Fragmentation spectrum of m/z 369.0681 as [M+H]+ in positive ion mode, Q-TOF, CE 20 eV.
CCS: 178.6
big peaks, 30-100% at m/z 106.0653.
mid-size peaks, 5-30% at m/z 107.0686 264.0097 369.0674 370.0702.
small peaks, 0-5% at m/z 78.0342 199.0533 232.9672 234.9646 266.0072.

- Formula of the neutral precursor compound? C16H17ClN2O4S
- Calculated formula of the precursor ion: C16H18ClN2O4S+
- Structural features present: sulfonamide, benzene ring, pyridine, aryl chloride
- Resolved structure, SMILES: CC(c1ccccn1)N(C)S(=O)(=O)c1cc2c(cc1Cl)OCCO2
